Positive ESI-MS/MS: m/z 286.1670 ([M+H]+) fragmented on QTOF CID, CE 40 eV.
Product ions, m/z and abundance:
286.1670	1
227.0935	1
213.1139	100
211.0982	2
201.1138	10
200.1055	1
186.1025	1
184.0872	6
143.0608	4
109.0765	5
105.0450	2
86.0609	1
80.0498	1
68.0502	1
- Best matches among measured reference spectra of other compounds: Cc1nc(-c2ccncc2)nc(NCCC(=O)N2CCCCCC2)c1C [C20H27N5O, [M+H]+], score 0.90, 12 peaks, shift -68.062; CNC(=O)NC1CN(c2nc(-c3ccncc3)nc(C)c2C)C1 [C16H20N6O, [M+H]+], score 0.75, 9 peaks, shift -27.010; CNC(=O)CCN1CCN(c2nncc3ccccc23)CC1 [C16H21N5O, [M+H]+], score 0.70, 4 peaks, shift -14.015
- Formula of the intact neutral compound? C15H19N5O
- Fragment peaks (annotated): 213.1139 C12H13N4+; 201.1138 C11H13N4+; 184.0872 C11H10N3+; 109.0765 C6H9N2+
- Compound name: 3-{[5,6-dimethyl-2-(pyridin-4-yl)pyrimidin-4-yl]amino}-N-methylpropanamide
- Proposed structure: CNC(=O)CCNc1nc(-c2ccncc2)nc(C)c1C
